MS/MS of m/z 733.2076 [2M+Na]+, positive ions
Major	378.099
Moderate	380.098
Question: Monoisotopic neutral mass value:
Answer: 355.1090
Question: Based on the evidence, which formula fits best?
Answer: C16H21NO6S
Question: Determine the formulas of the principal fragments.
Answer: 378.099 C16H21NNaO6S+
Question: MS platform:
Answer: Bruker timsTOF Pro 2
Question: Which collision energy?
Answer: 40 eV
Question: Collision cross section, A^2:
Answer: 259.7
